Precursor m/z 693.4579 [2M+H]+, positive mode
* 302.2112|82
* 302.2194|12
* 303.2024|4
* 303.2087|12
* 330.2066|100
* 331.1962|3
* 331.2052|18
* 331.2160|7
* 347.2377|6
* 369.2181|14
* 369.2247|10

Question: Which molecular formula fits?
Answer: C20H30N2O3
Question: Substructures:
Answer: amide, benzene ring
Question: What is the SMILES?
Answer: Cc1ccc(OCCC(=O)NC2(C(N)=O)CCC(C)(C)CC2)cc1C
Question: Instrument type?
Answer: Bruker timsTOF Pro 2
Question: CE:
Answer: 40 eV
Question: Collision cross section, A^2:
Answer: 271.4
